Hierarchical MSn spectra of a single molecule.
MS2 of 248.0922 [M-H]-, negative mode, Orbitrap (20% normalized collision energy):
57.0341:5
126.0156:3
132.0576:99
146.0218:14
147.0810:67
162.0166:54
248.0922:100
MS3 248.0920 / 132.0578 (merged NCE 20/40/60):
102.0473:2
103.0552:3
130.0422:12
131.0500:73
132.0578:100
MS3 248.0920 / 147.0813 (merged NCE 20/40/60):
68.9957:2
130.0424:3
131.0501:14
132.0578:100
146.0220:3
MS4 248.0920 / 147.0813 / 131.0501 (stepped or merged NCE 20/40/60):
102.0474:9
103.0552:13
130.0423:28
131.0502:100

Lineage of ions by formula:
C13H14NO4-, minus C4H6NO3 gives C9H8O-
C13H14NO4-, minus C3H3NO3 gives C10H11O-, minus CH4 gives C9H7O-
Formula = C13H15NO4
Smiles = c1cc(C2C(C(=O)O)CC(=O)N2C)ccc1OC
